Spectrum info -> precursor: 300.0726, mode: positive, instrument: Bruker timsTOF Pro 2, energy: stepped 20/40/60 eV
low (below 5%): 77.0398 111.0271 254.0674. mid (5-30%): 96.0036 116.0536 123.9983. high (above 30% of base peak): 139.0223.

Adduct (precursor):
[M+H]+
What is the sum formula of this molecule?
C13H17NO3S2
Give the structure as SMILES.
CCc1ccc(C(=O)NC2(C(=O)O)CCSCC2)s1
